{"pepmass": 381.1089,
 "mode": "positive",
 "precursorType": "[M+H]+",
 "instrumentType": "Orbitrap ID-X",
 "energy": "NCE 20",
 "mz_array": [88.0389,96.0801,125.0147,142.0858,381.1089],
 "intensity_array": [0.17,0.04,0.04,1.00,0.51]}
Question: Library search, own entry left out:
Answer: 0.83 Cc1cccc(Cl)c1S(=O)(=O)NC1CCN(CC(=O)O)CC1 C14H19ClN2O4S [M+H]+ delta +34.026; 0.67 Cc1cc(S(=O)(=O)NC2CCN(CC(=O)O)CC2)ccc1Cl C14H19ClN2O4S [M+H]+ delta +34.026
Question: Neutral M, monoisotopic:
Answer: 380.1018
Question: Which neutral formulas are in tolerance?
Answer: C15H19F3N2O4S (-0.4 ppm), C11H24ClF2N4O2PS (+0.5 ppm), C15H23Cl2FN4S (+3.1 ppm), C21H14F6 (+4.4 ppm); 85 CHNOPSFCl formulas within 5 ppm
Question: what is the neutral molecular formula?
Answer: C15H19F3N2O4S
Question: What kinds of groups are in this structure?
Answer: carboxylic acid; tertiary amine; sulfonamide; benzene ring; piperidine; trifluoromethyl
Question: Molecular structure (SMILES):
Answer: Cc1cc(C(F)(F)F)ccc1S(=O)(=O)NC1CCN(CC(=O)O)CC1
